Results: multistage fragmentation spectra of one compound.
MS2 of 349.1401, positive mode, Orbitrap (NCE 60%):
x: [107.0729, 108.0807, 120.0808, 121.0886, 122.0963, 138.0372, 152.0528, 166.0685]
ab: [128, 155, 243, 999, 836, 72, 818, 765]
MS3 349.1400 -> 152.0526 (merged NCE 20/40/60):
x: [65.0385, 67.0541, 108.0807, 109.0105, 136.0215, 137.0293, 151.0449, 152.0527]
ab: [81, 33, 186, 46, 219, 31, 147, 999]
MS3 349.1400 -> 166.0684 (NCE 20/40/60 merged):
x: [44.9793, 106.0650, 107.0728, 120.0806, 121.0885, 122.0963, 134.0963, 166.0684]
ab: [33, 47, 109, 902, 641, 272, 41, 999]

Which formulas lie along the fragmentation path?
C18H25N2OS2+ -(C10H15NOS)-> C8H10NS+
C18H25N2OS2+ -(C9H13NOS)-> C9H12NS+
{"adduct": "[M+H]+", "formula": "C18H24N2OS2", "name": "4-{[({[4-(dimethylamino)phenyl]sulfanyl}methoxy)methyl]sulfanyl}-N,N-dimethylaniline", "smiles": "CN(C)c1ccc(SCOCSc2ccc(N(C)C)cc2)cc1"}
